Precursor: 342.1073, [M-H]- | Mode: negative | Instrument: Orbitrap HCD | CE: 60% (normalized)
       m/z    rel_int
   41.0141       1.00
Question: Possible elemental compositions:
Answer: C11H22ClN3O7 (-0.1 ppm), C15H16F3N3O3 (+0.6 ppm), C13H13N9O3 (+1.3 ppm), C13H21N5O2S2 (+2.7 ppm); 37 CHNOPSFCl formulas within 5 ppm
Question: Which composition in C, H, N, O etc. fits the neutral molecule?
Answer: C15H16F3N3O3
Question: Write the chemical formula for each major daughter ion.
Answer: 41.0141 CHN2-
Question: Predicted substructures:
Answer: amide, benzene ring, aryl fluoride
Question: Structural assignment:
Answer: CC(C)(C)C(NC(=O)c1ccc(F)c(C(F)F)c1)c1noc(=O)[nH]1
